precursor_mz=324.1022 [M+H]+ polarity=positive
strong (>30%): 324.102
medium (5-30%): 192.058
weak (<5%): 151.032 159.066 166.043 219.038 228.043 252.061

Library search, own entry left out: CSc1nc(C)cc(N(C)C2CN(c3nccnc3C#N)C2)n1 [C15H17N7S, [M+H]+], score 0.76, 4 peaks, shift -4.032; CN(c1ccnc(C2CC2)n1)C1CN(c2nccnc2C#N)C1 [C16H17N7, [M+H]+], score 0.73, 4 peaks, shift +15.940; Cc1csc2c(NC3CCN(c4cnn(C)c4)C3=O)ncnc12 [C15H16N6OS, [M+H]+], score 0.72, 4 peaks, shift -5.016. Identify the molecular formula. C15H13N7S. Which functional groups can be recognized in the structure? nitrile, thiophene, pyrimidine. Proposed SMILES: CN(c1ncnc2ccsc12)C1CN(c2nccnc2C#N)C1. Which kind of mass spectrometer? Orbitrap ID-X. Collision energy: NCE 20.
